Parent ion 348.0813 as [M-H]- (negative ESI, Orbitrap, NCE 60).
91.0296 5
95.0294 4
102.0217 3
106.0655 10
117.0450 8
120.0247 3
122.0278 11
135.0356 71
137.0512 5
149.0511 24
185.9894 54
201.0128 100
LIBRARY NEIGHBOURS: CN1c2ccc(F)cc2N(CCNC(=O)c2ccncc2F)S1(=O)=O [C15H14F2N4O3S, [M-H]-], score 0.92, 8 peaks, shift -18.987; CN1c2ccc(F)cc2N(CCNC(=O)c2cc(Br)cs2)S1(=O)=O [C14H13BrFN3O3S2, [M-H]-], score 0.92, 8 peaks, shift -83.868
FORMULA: C16H16FN3O3S
FRAGMENTS: 149.0511 C8H6FN2-, 135.0356 C7H4FN2-, 106.0655 C7H8N-
GROUPS: amide; aniline nitrogen; sulfonamide; benzene ring; aryl fluoride
SMILES: Fc1ccc2c(c1)N(CC(=O)Nc1ccccc1C)S(=O)(=O)N2C
